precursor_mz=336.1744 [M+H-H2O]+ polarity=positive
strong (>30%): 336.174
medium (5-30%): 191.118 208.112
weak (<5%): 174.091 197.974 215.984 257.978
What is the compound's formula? C25H23NO. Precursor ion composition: C25H22N+. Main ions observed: 208.112 C15H14N+. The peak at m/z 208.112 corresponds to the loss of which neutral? C10H8. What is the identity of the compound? (R)-DI-2-NAPHTHYLPROLINOL. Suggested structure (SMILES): OC(c1ccc2ccccc2c1)(c1ccc2ccccc2c1)C1CCCN1. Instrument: Orbitrap ID-X. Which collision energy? NCE 20%.
